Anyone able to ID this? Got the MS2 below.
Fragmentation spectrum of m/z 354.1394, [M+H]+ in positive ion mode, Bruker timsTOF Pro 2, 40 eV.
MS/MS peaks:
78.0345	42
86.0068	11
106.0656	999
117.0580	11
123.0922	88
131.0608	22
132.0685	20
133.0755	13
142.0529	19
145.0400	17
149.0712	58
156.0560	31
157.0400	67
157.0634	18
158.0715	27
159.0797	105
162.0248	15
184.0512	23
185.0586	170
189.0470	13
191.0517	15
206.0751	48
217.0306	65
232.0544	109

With [M+H]+ as the ion type, we get M = 354.1394 - 1.0073 = 353.1321.
Accurate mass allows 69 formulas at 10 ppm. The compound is C18H19N5OS (+3.1 ppm, 12 rings plus double bonds).
Breaking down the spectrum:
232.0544 C11H10N3OS+, loss of C7H10N2
217.0306 C10H7N3OS+, loss of C8H13N2
185.0586 C10H7N3O+, loss of C8H13N2S
123.0922 C7H11N2+, loss of C11H9N3OS
106.0656 C7H8N+, loss of C11H12N4OS
Structure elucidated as CSc1cnn(-c2ccccc2)c1NC(=O)NC(C)c1ccccn1; its formula is C18H19N5OS.
